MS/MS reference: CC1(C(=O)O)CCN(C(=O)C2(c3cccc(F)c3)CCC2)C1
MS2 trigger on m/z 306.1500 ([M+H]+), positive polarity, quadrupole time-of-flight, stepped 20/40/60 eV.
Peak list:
101.039=9%  109.046=43%(C7H6F+)  121.046=25%(C8H6F+)  129.070=5%(C10H9+)  130.085=4%(C6H12NO2+)  134.053=7%(C9H7F+)  135.061=6%(C9H8F+)  147.061=4%(C10H8F+)  149.077=100%(C10H10F+)  306.150=38%(C17H21FNO3+)
